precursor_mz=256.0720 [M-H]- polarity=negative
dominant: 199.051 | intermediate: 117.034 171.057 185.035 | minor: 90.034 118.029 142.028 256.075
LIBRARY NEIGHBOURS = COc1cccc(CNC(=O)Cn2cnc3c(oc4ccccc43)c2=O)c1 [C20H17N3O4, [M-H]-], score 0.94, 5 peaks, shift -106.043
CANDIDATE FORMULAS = C13H11N3O3 (-3.0 ppm), C7H17Cl2N5O (-6.8 ppm), C9H7N9O (+7.5 ppm), C10H18ClF2NS (-9.3 ppm); 21 CHNOPSFCl formulas within 10 ppm
FORMULA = C13H11N3O3
SMILES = CNC(=O)Cn1cnc2c(oc3ccccc32)c1=O
NAME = N-methyl-2-{6-oxo-8-oxa-3,5-diazatricyclo[7.4.0.0,2,7]trideca-1(9),2(7),3,10,12-pentaen-5-yl}acetamide
INSTRUMENT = Bruker timsTOF Pro 2
COLLISION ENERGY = stepped 20/40/60 eV
CCS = 155.5
